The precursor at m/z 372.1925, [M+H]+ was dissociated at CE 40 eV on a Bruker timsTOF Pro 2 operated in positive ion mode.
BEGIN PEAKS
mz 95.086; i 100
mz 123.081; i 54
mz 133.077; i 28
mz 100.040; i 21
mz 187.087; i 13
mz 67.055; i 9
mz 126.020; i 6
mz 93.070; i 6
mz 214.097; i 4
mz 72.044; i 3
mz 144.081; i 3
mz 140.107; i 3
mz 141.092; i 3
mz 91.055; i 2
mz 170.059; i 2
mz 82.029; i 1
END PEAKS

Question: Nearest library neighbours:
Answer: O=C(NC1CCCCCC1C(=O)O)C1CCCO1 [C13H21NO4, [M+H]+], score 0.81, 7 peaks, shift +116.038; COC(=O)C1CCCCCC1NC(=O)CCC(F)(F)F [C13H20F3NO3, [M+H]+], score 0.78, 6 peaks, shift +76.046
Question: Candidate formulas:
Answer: C20H25N3O4 (+1.9 ppm), C18H30NO5P (-2.5 ppm), C12H30ClN7O2S (-4.8 ppm), C12H26FN5O7 (+9.7 ppm); 60 CHNOPSFCl formulas within 10 ppm
Question: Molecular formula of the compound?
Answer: C20H25N3O4
Question: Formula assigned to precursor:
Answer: C20H26N3O4+
Question: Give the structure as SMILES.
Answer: Cc1ccc(-c2noc(CCC(=O)NC3CCCCCC3C(=O)O)n2)cc1
